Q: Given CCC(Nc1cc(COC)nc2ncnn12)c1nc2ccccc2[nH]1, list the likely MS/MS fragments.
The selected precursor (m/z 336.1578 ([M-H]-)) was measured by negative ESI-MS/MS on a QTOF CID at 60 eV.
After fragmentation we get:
mz_array <- c(82.029, 83.037, 93.020, 95.035, 108.044, 123.031, 134.047, 135.031, 136.039, 163.050, 178.073)
intensity_array <- c(319, 420, 27, 21, 180, 50, 234, 451, 1000, 738, 210)
CCS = 186.5
